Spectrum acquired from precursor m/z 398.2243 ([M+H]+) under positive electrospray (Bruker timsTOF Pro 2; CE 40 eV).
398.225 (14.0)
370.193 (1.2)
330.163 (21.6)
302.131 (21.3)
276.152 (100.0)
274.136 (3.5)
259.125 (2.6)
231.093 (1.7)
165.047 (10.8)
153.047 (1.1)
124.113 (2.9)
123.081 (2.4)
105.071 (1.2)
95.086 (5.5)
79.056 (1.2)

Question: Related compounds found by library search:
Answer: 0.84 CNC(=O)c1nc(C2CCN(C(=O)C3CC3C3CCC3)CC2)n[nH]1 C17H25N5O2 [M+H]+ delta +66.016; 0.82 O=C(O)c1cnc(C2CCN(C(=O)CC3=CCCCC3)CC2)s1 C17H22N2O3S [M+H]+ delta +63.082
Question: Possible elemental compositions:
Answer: C25H32ClNO (-0.6 ppm), C23H28FN3O2 (+1.2 ppm), C13H26F3N9O2 (+2.2 ppm), C13H32N7O5P (-8.1 ppm), C17H35NO7S (+9.1 ppm); 55 CHNOPSFCl formulas within 10 ppm
Question: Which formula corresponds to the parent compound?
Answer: C23H28FN3O2
Question: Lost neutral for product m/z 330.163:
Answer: C5H8
Question: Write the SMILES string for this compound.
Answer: O=C(C1CC1C1CCC1)N1CCC2(CC1)CCN(c1nc3cc(F)ccc3o1)C2
Question: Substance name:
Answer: rac-8-[(1R,2S)-2-cyclobutylcyclopropanecarbonyl]-2-(5-fluoro-1,3-benzoxazol-2-yl)-2,8-diazaspiro[4.5]decane
